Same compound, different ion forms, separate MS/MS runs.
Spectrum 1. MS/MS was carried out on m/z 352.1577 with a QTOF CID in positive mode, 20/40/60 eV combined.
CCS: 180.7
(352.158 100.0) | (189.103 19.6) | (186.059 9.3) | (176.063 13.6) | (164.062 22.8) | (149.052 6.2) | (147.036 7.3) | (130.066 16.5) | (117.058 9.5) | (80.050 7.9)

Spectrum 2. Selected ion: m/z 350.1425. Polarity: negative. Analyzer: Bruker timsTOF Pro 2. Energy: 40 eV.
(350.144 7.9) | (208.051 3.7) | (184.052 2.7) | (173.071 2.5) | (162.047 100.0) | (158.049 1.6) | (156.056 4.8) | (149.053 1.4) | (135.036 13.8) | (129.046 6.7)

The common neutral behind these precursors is 351.1504 from 352.1577 as [M+H]+; 351.1498 from 350.1425 as [M-H]-.
Q: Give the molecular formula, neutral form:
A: C19H18FN5O
Q: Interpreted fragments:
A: from the [M+H]+ precursor, 189.103 C11H13N2O+; 186.059 C11H7FN2+; 176.063 C9H7FN3+; 164.062 C8H7FN3+; 147.036 C8H4FN2+
Q: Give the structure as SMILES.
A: CN1C(=O)CC(CNc2ncnc3cccc(F)c23)C1c1ccncc1
